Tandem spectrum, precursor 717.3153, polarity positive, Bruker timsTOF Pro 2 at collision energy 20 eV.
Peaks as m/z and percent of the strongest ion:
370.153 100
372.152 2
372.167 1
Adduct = [2M+Na]+
Formula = C21H21N3O2
Fragments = 370.153 C21H21N3NaO2+
